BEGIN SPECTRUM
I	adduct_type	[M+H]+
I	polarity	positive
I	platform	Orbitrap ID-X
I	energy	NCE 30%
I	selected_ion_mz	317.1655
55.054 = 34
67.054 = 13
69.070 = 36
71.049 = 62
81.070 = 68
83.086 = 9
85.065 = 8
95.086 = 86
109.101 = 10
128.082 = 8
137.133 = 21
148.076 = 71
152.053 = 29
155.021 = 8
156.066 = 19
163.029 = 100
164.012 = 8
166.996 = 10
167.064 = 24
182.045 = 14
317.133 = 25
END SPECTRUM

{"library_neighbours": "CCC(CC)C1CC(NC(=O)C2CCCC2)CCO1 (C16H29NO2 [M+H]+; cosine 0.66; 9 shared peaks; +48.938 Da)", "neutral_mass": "316.1569", "candidate_formulas": "C10H25FN4O4S (+0.5 ppm), C19H25O2P (-3.1 ppm), C11H21FN8S (-3.7 ppm), C13H24N4O3S (+4.1 ppm); 18 CHNOPSFCl formulas within 5 ppm", "formula": "C13H24N4O3S", "groups": "sulfonamide", "smiles": "CCC(CC)C1CC(NS(=O)(=O)c2cn(C)nn2)CCO1"}
